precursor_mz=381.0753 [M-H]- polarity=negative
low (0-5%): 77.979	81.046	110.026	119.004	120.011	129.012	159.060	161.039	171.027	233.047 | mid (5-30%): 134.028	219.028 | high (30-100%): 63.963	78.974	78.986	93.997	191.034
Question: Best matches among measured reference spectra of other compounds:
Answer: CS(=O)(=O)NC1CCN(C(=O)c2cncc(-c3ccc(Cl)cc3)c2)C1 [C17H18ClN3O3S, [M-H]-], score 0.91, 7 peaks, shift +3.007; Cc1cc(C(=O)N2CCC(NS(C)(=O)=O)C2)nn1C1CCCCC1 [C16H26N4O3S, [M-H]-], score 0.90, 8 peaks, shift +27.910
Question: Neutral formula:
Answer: C17H19FN2O3S2
Question: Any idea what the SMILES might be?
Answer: Cc1cc(C(=O)N2CCC(NS(C)(=O)=O)C2)sc1-c1ccc(F)cc1
Question: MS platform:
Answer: Bruker timsTOF Pro 2
Question: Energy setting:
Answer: 60 eV
Question: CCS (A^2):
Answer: 197.7
